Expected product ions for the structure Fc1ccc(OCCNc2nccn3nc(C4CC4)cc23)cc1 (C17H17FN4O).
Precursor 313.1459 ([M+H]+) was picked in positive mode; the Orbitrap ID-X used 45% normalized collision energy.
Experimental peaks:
tall, above 30% of base peak at m/z 134.071, 174.090, 201.114.
medium, 5-30% at m/z 135.079, 146.071, 160.087, 173.082, 187.098.
